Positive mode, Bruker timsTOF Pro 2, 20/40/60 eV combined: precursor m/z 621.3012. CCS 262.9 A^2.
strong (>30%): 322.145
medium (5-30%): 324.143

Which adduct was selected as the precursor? [2M+Na]+
Predicted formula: C15H25NO3S
In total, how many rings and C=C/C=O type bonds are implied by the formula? 4
